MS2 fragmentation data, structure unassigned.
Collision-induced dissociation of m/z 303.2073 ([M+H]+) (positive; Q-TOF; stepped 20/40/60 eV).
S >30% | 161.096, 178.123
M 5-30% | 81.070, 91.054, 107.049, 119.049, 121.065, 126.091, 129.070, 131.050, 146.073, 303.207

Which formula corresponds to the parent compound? C18H26N2O2. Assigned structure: COc1ccccc1C1CCCN1C(=O)C1CCCC(N)C1. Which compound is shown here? 3-[2-(2-methoxyphenyl)pyrrolidine-1-carbonyl]cyclohexan-1-amine.
